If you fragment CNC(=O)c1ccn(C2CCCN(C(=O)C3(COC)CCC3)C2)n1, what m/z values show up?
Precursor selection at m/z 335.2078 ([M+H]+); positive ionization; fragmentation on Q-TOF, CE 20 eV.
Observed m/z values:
big peaks (30-100%): 99.081	210.149	335.209 | mid-size peaks (5-30%): 67.055	127.076	150.128	178.123	191.130 | small peaks (0-5%): 84.081	95.050	303.182
Ion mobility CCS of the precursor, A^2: 177.7
